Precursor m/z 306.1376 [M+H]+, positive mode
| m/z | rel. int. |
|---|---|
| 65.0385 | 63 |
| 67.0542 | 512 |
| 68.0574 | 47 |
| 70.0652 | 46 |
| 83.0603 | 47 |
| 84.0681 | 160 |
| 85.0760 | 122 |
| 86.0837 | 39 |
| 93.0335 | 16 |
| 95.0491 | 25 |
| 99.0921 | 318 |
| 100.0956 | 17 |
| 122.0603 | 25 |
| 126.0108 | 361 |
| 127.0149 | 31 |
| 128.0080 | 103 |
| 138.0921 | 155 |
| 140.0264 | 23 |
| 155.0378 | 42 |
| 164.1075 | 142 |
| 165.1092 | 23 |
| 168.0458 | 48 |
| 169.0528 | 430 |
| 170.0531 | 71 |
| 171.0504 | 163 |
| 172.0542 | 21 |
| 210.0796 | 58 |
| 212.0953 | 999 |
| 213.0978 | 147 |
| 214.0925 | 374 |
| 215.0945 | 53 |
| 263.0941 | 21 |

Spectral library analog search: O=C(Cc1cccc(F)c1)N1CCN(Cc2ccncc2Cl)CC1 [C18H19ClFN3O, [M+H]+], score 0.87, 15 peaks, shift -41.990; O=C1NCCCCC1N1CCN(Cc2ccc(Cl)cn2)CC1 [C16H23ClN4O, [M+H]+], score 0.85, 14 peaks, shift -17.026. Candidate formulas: C16H20ClN3O (+2.7 ppm), C9H22F2N3O4P (-4.2 ppm), C11H20FN5O2S (-6.1 ppm); 29 CHNOPSFCl formulas within 10 ppm. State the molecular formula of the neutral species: C16H20ClN3O. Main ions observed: 212.0953 C10H15ClN3+, 169.0528 C8H10ClN2+, 126.0108 C6H5ClN+, 99.0921 C5H11N2+, 67.0542 C5H7+. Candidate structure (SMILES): O=C(C1CC=CC1)N1CCN(Cc2ccc(Cl)cn2)CC1. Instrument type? Bruker timsTOF Pro 2. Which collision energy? 40 eV. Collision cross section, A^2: 176.7.
